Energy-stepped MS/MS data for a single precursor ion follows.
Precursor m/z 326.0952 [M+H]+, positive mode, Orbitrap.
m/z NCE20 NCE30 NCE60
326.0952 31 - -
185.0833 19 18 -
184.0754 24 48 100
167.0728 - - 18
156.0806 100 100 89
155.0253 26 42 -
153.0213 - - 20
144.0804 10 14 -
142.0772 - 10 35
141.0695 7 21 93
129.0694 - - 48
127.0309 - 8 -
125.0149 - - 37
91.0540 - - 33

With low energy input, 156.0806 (C11H10N+) is the prominent product ion; with high energy input, 184.0754 (C12H10NO+) is.
Q: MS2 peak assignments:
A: 185.0833 C12H11NO+; 184.0754 C12H10NO+; 167.0728 C12H9N+; 156.0806 C11H10N+; 155.0253 C8H8ClO+; 144.0804 C10H10N+; 129.0694 C10H9+; 125.0149 C7H6Cl+
Q: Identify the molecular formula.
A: C19H16ClNO2
Q: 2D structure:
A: Cc1cc(OCC(=O)Nc2cccc3ccccc23)ccc1Cl
Q: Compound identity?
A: 2-(4-chloro-3-methylphenoxy)-N-(1-naphthyl)acetamide
